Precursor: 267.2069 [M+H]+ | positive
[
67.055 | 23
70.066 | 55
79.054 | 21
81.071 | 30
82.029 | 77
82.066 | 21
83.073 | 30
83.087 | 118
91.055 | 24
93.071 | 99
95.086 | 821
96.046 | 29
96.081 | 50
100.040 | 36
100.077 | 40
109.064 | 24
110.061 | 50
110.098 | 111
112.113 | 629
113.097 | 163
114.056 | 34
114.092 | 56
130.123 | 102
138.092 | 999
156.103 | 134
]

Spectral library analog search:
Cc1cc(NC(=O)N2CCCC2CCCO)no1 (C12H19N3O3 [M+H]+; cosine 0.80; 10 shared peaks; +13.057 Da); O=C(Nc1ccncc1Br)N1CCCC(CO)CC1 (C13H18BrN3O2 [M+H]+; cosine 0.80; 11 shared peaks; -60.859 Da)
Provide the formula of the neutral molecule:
C15H26N2O2
Q: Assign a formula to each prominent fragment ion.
156.103 C8H14NO2+; 138.092 C8H12NO+; 130.123 C7H16NO+; 113.097 C7H13O+; 112.113 C7H14N+; 110.098 C7H12N+; 95.086 C7H11+; 83.087 C6H11+
Q: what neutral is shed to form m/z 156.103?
C7H13N
Elucidated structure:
CC1(C)CN(C(=O)NCC2=CCCCC2)CCC1O
Which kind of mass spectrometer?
Bruker timsTOF Pro 2
Collision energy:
40 eV
CCS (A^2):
166.6
